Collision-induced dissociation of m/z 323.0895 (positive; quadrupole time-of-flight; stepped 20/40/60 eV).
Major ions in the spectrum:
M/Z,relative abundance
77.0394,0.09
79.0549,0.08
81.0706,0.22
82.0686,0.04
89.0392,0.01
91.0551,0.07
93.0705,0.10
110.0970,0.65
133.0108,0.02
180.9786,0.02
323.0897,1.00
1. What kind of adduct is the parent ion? [M+H]+
2. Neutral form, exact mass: 322.0810
3. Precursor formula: C15H19N2O2S2+
4. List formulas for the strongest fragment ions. 110.0970 C7H12N+, 93.0705 C7H9+, 81.0706 C6H9+, 79.0549 C6H7+, 77.0394 C6H5+
5. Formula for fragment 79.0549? C6H7+
6. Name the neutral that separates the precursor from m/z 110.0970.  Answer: C8H7NO2S2
7. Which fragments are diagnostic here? 77.0394 = phenyl
8. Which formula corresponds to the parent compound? C15H18N2O2S2
9. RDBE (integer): 8
10. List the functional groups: secondary amine; sulfonamide; benzene ring; pyrrolidine; thiophene
11. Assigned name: rac-N-[(3aR,6aS)-octahydrocyclopenta[c]pyrrol-3a-yl]-1-benzothiophene-2-sulfonamide
12. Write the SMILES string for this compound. c1cccc2cc(S(=O)(=O)NC34CCCC3CNC4)sc12
